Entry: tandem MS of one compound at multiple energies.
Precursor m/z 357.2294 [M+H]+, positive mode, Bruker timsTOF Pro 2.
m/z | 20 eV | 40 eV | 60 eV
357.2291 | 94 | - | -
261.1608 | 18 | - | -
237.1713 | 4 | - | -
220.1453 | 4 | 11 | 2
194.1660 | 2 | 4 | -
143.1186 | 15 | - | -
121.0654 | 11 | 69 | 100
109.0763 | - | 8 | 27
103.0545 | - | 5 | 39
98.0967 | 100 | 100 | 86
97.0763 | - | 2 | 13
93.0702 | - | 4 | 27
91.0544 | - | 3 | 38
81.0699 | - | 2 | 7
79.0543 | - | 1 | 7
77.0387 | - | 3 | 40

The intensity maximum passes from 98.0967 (C6H12N+) at low energy to 121.0654 (C8H9O+) at high energy.
fragments: 261.1608 C15H21N2O2+, 220.1453 C12H18N3O+, 143.1186 C7H15N2O+, 121.0654 C8H9O+, 109.0763 C6H9N2+, 103.0545 C8H7+, 98.0967 C6H12N+, 97.0763 C5H9N2+
formula: C20H28N4O2
smiles: c1(C2CCCCCN2C(=O)NC2CCCc3occc32)c(C)n[nH]c1C
name: 2-(3,5-dimethyl-1H-pyrazol-4-yl)-N-(4,5,6,7-tetrahydro-1-benzofuran-4-yl)azepane-1-carboxamide
